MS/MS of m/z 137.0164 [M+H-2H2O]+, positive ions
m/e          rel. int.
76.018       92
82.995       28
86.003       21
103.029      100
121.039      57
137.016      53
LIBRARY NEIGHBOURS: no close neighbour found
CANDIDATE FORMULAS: C5H10ClFO3 (0.0 ppm), C4H10FO4P (+1.0 ppm), C6H8N2O2S (-2.3 ppm), C4H2F2N6 (-3.8 ppm)
FORMULA: C6H8N2O2S
PRECURSOR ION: C6H5N2S+
INSTRUMENT: Orbitrap ID-X
COLLISION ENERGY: NCE 60%
